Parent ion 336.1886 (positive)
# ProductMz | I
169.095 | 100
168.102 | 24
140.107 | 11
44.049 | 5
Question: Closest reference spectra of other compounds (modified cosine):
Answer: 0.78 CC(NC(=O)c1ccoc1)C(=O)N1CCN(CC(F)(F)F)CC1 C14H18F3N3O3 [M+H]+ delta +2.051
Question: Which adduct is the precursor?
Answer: [M+H]+
Question: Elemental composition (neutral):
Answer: C15H24F3N3O2
Question: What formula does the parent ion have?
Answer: C15H25F3N3O2+
Question: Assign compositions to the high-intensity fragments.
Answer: 169.095 C6H12F3N2+; 168.102 C9H14NO2+; 140.107 C8H14NO+; 44.049 C2H6N+
Question: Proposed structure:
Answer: CC(NC(=O)C1CCCC1)C(=O)N1CCN(CC(F)(F)F)CC1
Question: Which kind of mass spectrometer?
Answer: Orbitrap ID-X
Question: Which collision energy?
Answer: 20% (normalized)
